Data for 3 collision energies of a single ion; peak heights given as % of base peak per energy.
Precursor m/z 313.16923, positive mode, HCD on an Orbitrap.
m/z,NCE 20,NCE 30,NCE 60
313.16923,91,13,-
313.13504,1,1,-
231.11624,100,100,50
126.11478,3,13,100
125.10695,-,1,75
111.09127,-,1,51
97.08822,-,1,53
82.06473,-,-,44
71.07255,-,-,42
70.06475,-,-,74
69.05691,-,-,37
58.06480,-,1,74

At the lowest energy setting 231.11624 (C10H19N2O2S+) is the base peak; at the highest, 126.11478 (C7H14N2+) is.
1. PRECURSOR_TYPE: [M+H]+
2. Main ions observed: 231.11624 C10H19N2O2S+, 126.11478 C7H14N2+, 125.10695 C7H13N2+, 111.09127 C6H11N2+, 97.08822 C6H11N+, 82.06473 C5H8N+, 71.07255 C4H9N+, 70.06475 C4H8N+
3. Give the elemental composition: C14H24N4O2S
4. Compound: 1-(cyclopropanesulfonyl)-4-[2-(4-methyl-1H-pyrazol-1-yl)ethyl]-1,4-diazepane
5. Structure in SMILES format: Cc1cnn(CCN2CCCN(S(=O)(=O)C3CC3)CC2)c1
